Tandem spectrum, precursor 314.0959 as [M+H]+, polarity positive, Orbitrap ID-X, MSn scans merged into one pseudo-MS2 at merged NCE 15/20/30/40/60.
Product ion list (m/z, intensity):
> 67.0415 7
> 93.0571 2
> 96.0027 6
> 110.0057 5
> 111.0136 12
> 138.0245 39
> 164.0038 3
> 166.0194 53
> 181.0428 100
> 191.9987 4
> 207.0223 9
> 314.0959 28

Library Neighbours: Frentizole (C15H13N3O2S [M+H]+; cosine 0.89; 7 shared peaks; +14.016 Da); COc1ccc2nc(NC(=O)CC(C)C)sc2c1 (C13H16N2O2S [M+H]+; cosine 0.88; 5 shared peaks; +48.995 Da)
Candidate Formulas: C16H15N3O2S (+0.4 ppm), C14H9F2N7 (-0.4 ppm), C13H13F2N3O4 (+3.9 ppm), C14H20NO3PS (-4.9 ppm); 26 CHNOPSFCl formulas within 5 ppm
Formula: C16H15N3O2S
Smiles: COc1ccc2nc(NC(=O)Nc3cccc(C)c3)sc2c1
Name: 1-(6-methoxy-1,3-benzothiazol-2-yl)-3-(3-methylphenyl)urea
